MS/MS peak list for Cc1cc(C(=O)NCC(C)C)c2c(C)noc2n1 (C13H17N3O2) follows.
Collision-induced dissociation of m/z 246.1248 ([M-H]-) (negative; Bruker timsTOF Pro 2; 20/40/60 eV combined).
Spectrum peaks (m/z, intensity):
- BIG PEAKS (over 30%): 106.0295; 147.0563 [C8H7N2O-]
- MID-SIZE PEAKS (5 to 30%): 107.0371; 120.0450; 219.1138; 246.1244 [C13H16N3O2-]
- SMALL PEAKS (up to 5%): 65.0031 [C4HO-]; 78.0348
